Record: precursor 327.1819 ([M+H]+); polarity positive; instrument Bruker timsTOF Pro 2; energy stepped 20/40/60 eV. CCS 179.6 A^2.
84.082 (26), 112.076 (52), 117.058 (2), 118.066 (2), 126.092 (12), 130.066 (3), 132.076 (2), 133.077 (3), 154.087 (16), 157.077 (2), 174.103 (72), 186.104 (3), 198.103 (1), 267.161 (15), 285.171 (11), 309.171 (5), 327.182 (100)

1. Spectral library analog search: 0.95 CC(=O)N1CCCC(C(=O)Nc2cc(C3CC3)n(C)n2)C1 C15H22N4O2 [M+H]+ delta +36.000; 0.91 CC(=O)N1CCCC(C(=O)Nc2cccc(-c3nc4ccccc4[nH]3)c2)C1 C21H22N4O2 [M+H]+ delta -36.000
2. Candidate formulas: C18H22N4O2 (+1.1 ppm), C15H26ClF3N2 (+3.0 ppm), C15H28F2O3S (+5.8 ppm); 33 CHNOPSFCl formulas within 10 ppm
3. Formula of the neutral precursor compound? C18H22N4O2
4. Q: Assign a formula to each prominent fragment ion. 174.103 C10H12N3+; 112.076 C6H10NO+; 84.082 C5H10N+
5. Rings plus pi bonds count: 10
6. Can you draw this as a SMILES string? c1ccc(-n2nc(NC(=O)C3CCCN(C(C)=O)C3)cc2C)cc1
7. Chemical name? 1-acetyl-N-(5-methyl-1-phenyl-1H-pyrazol-3-yl)piperidine-3-carboxamide
